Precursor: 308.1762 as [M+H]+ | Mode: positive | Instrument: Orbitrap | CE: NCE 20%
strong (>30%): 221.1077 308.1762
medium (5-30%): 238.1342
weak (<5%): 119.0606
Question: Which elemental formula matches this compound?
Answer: C19H21N3O
Question: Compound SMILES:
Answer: n1c(C(Cc2ccccc2)NC(=O)C(C)C)[nH]c2ccccc12
Question: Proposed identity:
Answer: N-[1-(1H-benzimidazol-2-yl)-2-phenylethyl]-2-methylpropanamide
